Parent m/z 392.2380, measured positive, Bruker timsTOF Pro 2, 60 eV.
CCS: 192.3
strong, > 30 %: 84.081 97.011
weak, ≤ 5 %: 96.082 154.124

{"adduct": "[M+H]+", "formula": "C21H33N3O2S", "fragments": "97.011 C5H5S+; 84.081 C5H10N+", "groups": "amide; tertiary amine; piperidine; thiophene", "smiles": "CC(C)C(=O)N1CCCCC1C(=O)NCC1CCCN(Cc2cccs2)C1", "name": "1-(2-methylpropanoyl)-N-({1-[(thiophen-2-yl)methyl]piperidin-3-yl}methyl)piperidine-2-carboxamide"}
